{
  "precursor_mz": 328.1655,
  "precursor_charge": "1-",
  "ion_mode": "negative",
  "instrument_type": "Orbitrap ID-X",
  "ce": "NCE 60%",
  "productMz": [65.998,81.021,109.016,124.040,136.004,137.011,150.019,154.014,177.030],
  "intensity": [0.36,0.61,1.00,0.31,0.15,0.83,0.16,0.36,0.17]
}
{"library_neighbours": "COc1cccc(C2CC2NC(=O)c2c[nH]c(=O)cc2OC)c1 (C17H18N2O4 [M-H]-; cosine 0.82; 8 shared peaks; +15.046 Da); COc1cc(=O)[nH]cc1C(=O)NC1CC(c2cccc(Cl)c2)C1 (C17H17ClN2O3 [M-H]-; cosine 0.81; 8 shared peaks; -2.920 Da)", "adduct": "[M-H]-", "neutral_mass": "329.1739", "candidate_formulas": "C10H27N5O5S (-1.6 ppm), C18H26ClF2N (+1.8 ppm), C12H28ClN3O5 (+3.1 ppm), C18H23N3O3 (-3.5 ppm), C14H19N9O (+4.6 ppm); 17 CHNOPSFCl formulas within 5 ppm", "formula": "C18H23N3O3", "smiles": "COc1cc(=O)[nH]cc1C(=O)N1CCCCCC1c1cccn1C"}
